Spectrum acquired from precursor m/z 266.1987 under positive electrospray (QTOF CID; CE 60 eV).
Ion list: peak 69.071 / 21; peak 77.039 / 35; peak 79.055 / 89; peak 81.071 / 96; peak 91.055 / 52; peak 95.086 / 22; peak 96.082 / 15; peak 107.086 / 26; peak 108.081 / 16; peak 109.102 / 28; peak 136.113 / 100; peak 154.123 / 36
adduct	[M+H]+
precursor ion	C13H24N5O+
fragments	154.123 C9H16NO+, 136.113 C9H14N+, 109.102 C8H13+, 107.086 C8H11+, 91.055 C7H7+, 81.071 C6H9+, 79.055 C6H7+, 77.039 C6H5+
formula	C13H23N5O
smiles	CC(C)n1nnnc1CN1CCC(O)C12CCCC2
